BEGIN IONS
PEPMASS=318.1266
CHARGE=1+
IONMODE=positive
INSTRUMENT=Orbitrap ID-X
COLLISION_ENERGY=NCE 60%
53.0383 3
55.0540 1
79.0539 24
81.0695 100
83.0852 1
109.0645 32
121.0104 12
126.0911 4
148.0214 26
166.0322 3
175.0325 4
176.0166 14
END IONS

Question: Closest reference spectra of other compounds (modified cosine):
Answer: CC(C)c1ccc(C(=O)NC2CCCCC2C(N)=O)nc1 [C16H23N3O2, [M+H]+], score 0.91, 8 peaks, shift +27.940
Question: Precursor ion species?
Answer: [M+H]+
Question: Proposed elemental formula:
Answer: C16H19N3O2S
Question: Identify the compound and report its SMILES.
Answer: NC(=O)C1CCCCC1NC(=O)Cc1nsc2ccccc12
